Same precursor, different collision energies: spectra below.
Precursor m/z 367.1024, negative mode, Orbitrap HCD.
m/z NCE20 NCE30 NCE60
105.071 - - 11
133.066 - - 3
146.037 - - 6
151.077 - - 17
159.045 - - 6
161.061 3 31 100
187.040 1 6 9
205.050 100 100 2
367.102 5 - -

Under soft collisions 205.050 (C11H9O4-) leads; under hard collisions 161.061 (C10H9O2-) leads.
1. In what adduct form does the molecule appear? [M-H]-
2. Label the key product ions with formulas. 205.050 C11H9O4-; 161.061 C10H9O2-; 105.071 C8H9-
3. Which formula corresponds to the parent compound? C17H20O9
4. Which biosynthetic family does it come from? Shikimates and Phenylpropanoids / Coumarins
5. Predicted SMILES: O=C(O)CCc1cc2ccoc2cc1OC1OC(CO)C(O)C(O)C1O
6. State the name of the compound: Cnidioside A
